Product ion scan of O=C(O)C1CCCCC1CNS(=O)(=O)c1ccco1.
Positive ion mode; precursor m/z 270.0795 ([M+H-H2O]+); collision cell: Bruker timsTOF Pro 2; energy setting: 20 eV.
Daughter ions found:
over 30%: 130.980 [C4H3O3S+] 270.080 [C12H16NO4S+] | 5 to 30%: 160.007 [C5H6NO3S+] 83.013 [C4H3O2+] 206.118 | up to 5%: 95.086 [C7H11+]
CCS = 154.9
